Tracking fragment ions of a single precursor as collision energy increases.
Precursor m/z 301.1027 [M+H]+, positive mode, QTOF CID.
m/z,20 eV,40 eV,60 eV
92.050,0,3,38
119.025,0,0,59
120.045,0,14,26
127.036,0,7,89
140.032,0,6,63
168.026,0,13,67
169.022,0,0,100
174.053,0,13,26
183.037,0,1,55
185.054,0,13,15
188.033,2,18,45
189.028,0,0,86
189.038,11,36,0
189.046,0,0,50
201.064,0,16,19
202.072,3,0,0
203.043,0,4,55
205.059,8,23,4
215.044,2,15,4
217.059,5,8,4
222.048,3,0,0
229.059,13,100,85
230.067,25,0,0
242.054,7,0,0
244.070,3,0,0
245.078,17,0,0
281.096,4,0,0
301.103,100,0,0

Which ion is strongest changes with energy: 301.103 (C11H12F3N6O+) at the low end, 169.022 (C7H3F2N2O+) at the high end.
Question: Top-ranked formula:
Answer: C11H11F3N6O
Question: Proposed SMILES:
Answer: Cn1nnc(Cn2nc(C3CC3)cc(C(F)(F)F)c2=O)n1
